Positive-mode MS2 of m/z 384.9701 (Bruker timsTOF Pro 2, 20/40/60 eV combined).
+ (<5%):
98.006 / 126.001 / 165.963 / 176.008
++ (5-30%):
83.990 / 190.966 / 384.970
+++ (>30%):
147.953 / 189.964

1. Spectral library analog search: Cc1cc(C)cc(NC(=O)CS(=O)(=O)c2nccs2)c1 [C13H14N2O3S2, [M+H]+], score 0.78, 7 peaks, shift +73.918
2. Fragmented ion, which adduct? [M+H]+
3. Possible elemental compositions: C14H12Cl2F2O2S2 (+1.1 ppm), C12H8ClF3N2O3S2 (+2.9 ppm), C17H5ClN2O5S (+5.3 ppm), C15H11Cl2N2O2PS (-7.2 ppm), C9H8F4O8S2 (+8.2 ppm); 172 CHNOPSFCl formulas within 10 ppm
4. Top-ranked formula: C12H8ClF3N2O3S2
5. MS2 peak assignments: 189.964 C5H4NO3S2+; 147.953 C3H2NO2S2+; 83.990 C3H2NS+
6. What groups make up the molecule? amide; sulfone; benzene ring; thiazole; trifluoromethyl; aryl chloride
7. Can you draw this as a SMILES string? N(C(=O)CS(=O)(=O)c1nccs1)c1c(Cl)cccc1C(F)(F)F
8. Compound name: N-[2-chloro-6-(trifluoromethyl)phenyl]-2-(1,3-thiazole-2-sulfonyl)acetamide
